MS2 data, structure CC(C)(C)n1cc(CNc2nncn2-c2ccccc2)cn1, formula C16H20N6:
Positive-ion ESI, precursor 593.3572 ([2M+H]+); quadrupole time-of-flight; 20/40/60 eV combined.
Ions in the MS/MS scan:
# DOMINANT (above 30% of base peak)
81.0442 [C4H5N2+] 137.1078 [C8H13N2+] 297.1824 [C16H21N6+]
# INTERMEDIATE (5-30%)
173.0835 [C9H9N4+]
# MINOR (below 5%)
241.1208 [C12H13N6+]
